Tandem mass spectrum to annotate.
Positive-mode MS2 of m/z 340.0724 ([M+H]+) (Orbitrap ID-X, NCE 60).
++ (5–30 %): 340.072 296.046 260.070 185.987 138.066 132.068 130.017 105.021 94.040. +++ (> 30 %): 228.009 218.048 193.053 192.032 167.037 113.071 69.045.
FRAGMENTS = 296.046 C12H12Cl2N5+; 260.070 C12H11ClN5+
FORMULA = C14H15Cl2N5O
GROUPS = aniline nitrogen, benzene ring, morpholine, aryl chloride
SMILES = Cc1ccc(Nc2nc(Cl)nc(N3CCOCC3)n2)cc1Cl
